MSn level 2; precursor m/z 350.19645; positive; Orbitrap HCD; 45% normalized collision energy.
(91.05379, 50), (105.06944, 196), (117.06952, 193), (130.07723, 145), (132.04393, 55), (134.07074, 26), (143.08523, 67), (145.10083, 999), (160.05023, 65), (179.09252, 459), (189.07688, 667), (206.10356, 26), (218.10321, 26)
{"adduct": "[M+H]+", "neutral_mass": "349.1903", "candidate_formulas": "C12H27N7O3S (-1.2 ppm), C20H23N5O (-3.1 ppm), C20H28FNOS (+4.6 ppm), C14H28ClF4N3 (-4.6 ppm); 15 CHNOPSFCl formulas within 5 ppm", "formula": "C20H23N5O", "fragments": "189.07688 C9H9N4O+; 145.10083 C11H13+; 105.06944 C8H9+", "diagnostic_ions": "91.05379 = benzyl/tropylium", "smiles": "Cc1cc(C)n2nc(CC(=O)N3CCCC3c3ccccc3C)nc2n1"}
